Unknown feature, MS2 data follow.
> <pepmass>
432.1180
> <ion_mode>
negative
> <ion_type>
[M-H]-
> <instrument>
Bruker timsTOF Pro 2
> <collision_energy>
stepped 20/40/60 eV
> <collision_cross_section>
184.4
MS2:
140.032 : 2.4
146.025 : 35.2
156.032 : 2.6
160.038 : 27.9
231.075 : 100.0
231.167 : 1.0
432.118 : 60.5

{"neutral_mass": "433.1249", "formula": "C21H18F3N3O4", "smiles": "CC(C(=O)N(C)CC(=O)Nc1ccccc1C(F)(F)F)N1C(=O)c2ccccc2C1=O"}
